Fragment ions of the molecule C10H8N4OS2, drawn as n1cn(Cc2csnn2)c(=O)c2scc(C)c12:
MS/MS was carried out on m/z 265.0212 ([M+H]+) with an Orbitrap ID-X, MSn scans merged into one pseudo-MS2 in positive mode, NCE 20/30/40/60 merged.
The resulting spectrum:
-----
265.0209	10 = C10H9N4OS2+
209.0200	13
183.0044	2
167.0272	100 = C7H7N2OS+
165.0480	3
151.0323	6 = C7H7N2S+
150.0007	14 = C7H4NOS+
140.0164	15
124.0214	6
112.0215	18
97.0106	3
85.0106	10
78.0337	4
70.9948	11
68.0494	5
44.9793	7
-----
